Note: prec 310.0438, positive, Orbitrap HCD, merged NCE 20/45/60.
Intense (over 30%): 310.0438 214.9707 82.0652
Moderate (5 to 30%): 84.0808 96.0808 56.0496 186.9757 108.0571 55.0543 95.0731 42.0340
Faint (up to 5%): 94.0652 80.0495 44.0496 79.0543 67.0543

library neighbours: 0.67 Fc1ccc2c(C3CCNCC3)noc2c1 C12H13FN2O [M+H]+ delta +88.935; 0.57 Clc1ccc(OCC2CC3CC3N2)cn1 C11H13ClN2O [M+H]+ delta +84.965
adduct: [M+H]+
formula: C14H16BrNO2
fragments: 84.0808 C5H10N+, 82.0652 C5H8N+, 56.0496 C3H6N+, 55.0543 C4H7+, 42.0340 C2H4N+
groups: methoxy, secondary amine, benzene ring, piperidine, furan, aryl bromide
smiles: COc1cc(Br)c2oc(C3CCNCC3)cc2c1
name: Brofaromine
